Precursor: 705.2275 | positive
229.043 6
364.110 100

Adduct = [2M+Na]+
Neutral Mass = 341.1198
Formula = C18H19N3O2S
Name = 3-{[methyl({[5-methyl-2-(thiophen-3-yl)-1,3-oxazol-4-yl]methyl})amino]methyl}benzamide
Smiles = C(N)(=O)c1cccc(CN(C)Cc2nc(-c3ccsc3)oc2C)c1
Instrument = Bruker timsTOF Pro 2
Collision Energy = 60 eV
Ccs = 242.0
